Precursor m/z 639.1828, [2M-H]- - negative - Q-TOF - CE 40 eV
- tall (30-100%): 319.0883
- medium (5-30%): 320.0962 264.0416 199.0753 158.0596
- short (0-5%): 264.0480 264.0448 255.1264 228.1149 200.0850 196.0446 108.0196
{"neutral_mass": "320.0943", "formula": "C14H16N4O3S", "fragments": "108.0196 C4H2N3O-", "smiles": "c1ccc(S(=O)(=O)NC2CC2)cc1C(=O)Nc1n[nH]cc1C"}
